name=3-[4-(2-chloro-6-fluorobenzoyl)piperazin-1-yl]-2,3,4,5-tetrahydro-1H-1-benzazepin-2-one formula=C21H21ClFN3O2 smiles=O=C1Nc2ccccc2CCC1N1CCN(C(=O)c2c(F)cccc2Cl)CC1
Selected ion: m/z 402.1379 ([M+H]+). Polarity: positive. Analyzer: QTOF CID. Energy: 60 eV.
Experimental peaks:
m/z:
77.0391, 79.0548, 91.0545, 106.0657, 108.9845, 115.0551, 117.0580, 128.9909, 130.0662, 132.0816, 156.9863, 200.0285, 226.0436
relative abundance:
5, 3, 2, 87, 4, 4, 9, 16, 3, 28, 100, 3, 5
ion:
C6H5+, C6H7+, C7H7+, C7H8N+, -, -, -, C6H3ClF+, -, -, C7H3ClFO+, C9H8ClFNO+, C11H10ClFNO+
Ion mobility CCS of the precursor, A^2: 195.1
